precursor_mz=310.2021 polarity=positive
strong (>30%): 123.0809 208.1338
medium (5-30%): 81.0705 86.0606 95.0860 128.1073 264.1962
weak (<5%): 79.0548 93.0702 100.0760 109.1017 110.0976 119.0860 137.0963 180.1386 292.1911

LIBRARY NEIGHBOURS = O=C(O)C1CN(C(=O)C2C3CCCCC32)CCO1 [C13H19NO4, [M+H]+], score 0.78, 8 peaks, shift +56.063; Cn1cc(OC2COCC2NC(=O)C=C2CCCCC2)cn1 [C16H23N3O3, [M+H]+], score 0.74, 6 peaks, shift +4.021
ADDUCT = [M+H]+
FORMULA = C17H27NO4
PRECURSOR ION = C17H28NO4+
FRAGMENTS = 264.1962 C16H26NO2+; 208.1338 C12H18NO2+; 128.1073 C7H14NO+; 123.0809 C8H11O+; 95.0860 C7H11+
SMILES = O=C(O)CC1(CC(=O)N2CCOCC3(CC3)C2)CCCCC1
INSTRUMENT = Bruker timsTOF Pro 2
COLLISION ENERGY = 40 eV
CCS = 172.2
